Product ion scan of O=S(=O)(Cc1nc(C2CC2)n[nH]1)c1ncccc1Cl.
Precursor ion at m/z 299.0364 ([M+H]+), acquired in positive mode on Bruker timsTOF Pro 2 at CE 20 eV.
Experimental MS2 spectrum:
m/z, intensity %
114.011, 9
122.072, 55
138.067, 7
159.962, 20
177.973, 66
199.098, 3
234.067, 4
235.075, 26
299.037, 100
